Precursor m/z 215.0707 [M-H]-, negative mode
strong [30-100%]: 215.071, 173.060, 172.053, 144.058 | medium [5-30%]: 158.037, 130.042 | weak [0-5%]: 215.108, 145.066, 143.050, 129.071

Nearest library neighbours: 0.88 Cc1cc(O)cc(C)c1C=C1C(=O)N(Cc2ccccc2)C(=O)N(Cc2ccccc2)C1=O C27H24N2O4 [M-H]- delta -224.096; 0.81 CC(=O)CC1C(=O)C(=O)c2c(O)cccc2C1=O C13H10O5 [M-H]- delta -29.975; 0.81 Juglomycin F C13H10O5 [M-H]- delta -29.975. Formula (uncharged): C13H12O3. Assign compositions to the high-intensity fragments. 173.060 C11H9O2-; 172.053 C11H8O2-; 158.037 C10H6O2-; 145.066 C10H9O-; 144.058 C10H8O-; 130.042 C9H6O-; 129.071 C10H9-. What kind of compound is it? Naphthalenes. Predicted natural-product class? Polyketides / Naphthalenes. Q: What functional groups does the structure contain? ketone, phenol, benzene ring. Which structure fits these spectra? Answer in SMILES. CC(=O)c1c(C)cc2cccc(O)c2c1O. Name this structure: Nepodin. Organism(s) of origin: Rumex japonicus, Stypandra glauca, Rumex nepalensis, among others. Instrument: Orbitrap ID-X, MSn scans merged into one pseudo-MS2. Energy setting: merged NCE 20/40/60.
